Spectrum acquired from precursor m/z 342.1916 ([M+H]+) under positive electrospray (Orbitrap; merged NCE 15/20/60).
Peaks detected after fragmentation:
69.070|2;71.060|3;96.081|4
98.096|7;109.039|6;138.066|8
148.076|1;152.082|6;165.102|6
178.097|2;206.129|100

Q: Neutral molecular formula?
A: C18H23N5O2
Q: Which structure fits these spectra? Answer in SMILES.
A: Cn1cnc(N2CCC(COc3cc(C4CC4)ncn3)CC2)cc1=O
